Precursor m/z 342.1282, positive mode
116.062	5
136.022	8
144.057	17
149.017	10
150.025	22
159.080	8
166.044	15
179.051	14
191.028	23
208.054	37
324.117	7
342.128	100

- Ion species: [M+H]+
- Formula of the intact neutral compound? C18H19N3O2S
- MS2 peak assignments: 208.054 C9H10N3OS+, 191.028 C9H7N2OS+, 166.044 C7H8N3S+, 150.025 C7H6N2S+, 149.017 C7H5N2S+
- Write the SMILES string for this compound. COc1cccc(C2CC(O)CN2c2ncnc3scc(C)c23)c1
- Instrument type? Bruker timsTOF Pro 2
- Which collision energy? stepped 20/40/60 eV
- Collision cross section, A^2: 180.0
